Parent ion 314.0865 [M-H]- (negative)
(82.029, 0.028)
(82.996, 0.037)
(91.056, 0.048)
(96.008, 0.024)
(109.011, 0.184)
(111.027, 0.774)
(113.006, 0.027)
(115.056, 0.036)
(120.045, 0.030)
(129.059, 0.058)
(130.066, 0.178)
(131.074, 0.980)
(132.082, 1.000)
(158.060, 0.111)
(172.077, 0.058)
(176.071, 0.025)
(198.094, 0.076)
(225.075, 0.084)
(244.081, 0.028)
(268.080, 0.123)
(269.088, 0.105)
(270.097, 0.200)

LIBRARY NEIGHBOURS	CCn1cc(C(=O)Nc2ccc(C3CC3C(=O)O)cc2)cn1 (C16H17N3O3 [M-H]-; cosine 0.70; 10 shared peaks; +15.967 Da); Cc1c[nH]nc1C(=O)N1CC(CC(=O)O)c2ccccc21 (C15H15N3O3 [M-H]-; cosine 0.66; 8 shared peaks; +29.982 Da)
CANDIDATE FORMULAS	C17H17NO3S (+2.7 ppm), C13H16F2N3O2P (-3.3 ppm), C12H15F2N5OS (-8.8 ppm); 48 CHNOPSFCl formulas within 10 ppm
FORMULA	C17H17NO3S
PRECURSOR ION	C17H16NO3S-
FRAGMENTS	270.097 C16H16NOS-; 132.082 C9H10N-; 131.074 C9H9N-; 111.027 C6H7S-; 109.011 C6H5S-
SMILES	O=C(CCc1cccs1)Nc1ccc(C2CC2C(=O)O)cc1
INSTRUMENT	Bruker timsTOF Pro 2
COLLISION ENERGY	40 eV
